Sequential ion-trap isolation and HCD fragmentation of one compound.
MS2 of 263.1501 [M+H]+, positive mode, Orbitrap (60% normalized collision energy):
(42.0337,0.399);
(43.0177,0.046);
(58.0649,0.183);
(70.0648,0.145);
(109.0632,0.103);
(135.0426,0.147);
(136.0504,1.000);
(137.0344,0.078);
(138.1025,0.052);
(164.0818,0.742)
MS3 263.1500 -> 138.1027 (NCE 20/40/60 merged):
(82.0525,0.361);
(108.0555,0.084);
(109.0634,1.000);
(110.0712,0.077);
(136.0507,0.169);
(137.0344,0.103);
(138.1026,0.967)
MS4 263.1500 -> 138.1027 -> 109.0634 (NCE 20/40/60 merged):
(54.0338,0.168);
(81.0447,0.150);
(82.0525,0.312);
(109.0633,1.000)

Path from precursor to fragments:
C13H19N4O2+ -(C6H7NO2)-> C7H12N3+ -(C2H5)-> C5H7N3+
formula	C13H18N4O2
smiles	CCN(C(C)=O)c1ccc(NC(=O)NC2CC2)cn1
